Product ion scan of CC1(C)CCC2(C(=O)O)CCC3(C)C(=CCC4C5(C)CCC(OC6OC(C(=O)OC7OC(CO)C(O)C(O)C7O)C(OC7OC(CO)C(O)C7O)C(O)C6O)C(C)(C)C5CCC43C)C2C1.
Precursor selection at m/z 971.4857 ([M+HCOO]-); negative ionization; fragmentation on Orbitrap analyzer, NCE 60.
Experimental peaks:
strong (>30%): 59.0132 71.0132 89.0238
medium (5-30%): 85.0289 113.0238 497.3639 569.3852
